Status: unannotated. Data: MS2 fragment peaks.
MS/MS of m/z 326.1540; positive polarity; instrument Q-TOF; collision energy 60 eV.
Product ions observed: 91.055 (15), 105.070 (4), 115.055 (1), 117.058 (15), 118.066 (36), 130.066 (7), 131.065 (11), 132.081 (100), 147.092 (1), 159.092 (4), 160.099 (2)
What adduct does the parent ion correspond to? [M+H]+
Molecular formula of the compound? C15H23N3O3S
Resolved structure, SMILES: CN(C)C(=O)CCN1CCN(S(C)(=O)=O)c2ccccc2C1
Name: 3-(1-methanesulfonyl-2,3,4,5-tetrahydro-1H-1,4-benzodiazepin-4-yl)-N,N-dimethylpropanamide
